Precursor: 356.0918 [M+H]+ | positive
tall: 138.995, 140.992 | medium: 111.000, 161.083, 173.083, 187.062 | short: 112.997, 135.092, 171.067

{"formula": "C17H14ClN5O2", "precursor_ion": "C17H15ClN5O2+", "fragments": "161.083 C8H9N4+, 138.995 C7H4ClO+, 111.000 C6H4Cl+", "smiles": "n1cn(-c2cccc(NC(=O)CNC(=O)c3ccccc3Cl)c2)cn1", "instrument": "Bruker timsTOF Pro 2", "collision_energy": "40 eV", "ccs": "193.0"}
